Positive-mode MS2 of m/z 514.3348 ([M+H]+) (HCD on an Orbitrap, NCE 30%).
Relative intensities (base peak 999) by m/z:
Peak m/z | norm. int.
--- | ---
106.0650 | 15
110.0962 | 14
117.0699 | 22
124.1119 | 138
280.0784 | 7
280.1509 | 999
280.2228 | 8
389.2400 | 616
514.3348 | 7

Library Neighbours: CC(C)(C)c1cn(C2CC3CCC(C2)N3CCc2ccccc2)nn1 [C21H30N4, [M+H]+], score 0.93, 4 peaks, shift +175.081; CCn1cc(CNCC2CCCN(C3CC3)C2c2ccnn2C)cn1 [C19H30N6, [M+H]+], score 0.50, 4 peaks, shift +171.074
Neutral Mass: 513.3279
Formula: C29H41F2N5O
Fragments: 389.2400 C23H31F2N2O+; 280.1509 C16H20F2NO+; 124.1119 C8H14N+
Class: Alkaloids and derivatives > Tropane alkaloids
Smiles: Cc1nnc(C(C)C)n1C1CC2CCC(C1)N2CCC(NC(=O)C1CCC(F)(F)CC1)c1ccccc1
Name: Maraviroc
